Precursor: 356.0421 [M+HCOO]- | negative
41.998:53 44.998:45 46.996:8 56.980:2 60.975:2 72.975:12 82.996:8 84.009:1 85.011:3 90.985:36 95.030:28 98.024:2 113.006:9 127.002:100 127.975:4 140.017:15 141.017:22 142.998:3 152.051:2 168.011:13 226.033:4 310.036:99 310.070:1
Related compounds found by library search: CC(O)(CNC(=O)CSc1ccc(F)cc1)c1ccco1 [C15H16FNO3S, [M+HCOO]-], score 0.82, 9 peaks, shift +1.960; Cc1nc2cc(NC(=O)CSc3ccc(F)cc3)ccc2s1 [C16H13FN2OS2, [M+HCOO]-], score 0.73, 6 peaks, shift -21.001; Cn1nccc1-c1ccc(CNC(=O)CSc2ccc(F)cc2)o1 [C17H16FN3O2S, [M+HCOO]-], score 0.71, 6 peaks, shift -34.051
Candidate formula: C14H14FNO2S2
Fragmentation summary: 310.036 C14H13FNO2S2-; 141.017 C7H6FS-; 127.002 C6H4FS-; 95.030 C6H4F-; 41.998 CNO-
List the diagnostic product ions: 41.998 = cyanate
Inferred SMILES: O=C(CSc1ccc(F)cc1)NCC(O)c1ccsc1
Which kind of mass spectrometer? Orbitrap ID-X, MSn scans merged into one pseudo-MS2
Collision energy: merged NCE 15/20/40/60
